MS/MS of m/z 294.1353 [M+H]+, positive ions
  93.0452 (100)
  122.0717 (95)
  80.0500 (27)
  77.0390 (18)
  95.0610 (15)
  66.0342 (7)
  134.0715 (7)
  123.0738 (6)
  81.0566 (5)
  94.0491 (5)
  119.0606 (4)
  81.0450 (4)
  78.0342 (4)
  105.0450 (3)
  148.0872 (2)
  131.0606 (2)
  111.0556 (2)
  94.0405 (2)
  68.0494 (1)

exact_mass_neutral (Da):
293.1277
Formula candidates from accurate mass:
C16H15N5O (+1.2 ppm), C8H19N7O3S (+3.5 ppm), C15H20ClN3O (-5.0 ppm), C11H15F4N5 (+5.7 ppm), C15H19NO5 (+5.8 ppm); 21 CHNOPSFCl formulas within 10 ppm
Molecular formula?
C16H15N5O
Diagnostic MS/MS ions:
77.0390 = phenyl
Please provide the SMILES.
Cc1ccnc(N2CC(c3nc(-c4ccccc4)no3)C2)n1
MS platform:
Bruker timsTOF Pro 2
Collision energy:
60 eV
Collision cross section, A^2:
177.2
